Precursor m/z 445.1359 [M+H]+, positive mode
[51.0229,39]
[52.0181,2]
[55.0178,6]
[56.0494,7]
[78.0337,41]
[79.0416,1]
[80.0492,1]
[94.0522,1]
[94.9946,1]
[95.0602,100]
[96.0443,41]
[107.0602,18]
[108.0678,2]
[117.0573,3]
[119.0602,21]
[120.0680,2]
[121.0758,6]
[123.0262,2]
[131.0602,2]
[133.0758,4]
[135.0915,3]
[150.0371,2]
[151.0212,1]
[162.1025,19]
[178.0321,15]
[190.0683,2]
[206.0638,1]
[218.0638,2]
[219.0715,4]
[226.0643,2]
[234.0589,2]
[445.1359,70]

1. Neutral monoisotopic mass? 444.1290
2. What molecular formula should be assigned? C21H24N4O3S2
3. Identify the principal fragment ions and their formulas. 119.0602 C7H7N2+; 96.0443 C5H6NO+; 95.0602 C5H7N2+; 78.0337 C5H4N+; 51.0229 C4H3+
4. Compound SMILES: O=S(=O)(c1ccc(-c2cnc(C3CCCC3)o2)s1)N1CCN(c2ccccn2)CC1
5. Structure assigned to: 1-{[5-(2-CYCLOPENTYL-1,3-OXAZOL-5-YL)THIOPHEN-2-YL]SULFONYL}-4-(PYRIDIN-2-YL)PIPERAZINE
6. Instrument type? Orbitrap ID-X, MSn scans merged into one pseudo-MS2
7. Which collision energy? NCE 20/40/45/60 merged
